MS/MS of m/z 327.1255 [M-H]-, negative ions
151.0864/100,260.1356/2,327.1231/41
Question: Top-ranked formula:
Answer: C17H17FN4O2
Question: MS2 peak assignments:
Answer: 151.0864 C8H11N2O-
Question: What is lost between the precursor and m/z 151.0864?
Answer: C9H5FN2O
Question: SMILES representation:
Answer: N#Cc1ccc(CNC(=O)C2CCCOC2c2ncc[nH]2)cc1F
Question: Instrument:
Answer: Bruker timsTOF Pro 2
Question: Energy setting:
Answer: 20 eV
Question: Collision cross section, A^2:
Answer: 197.1
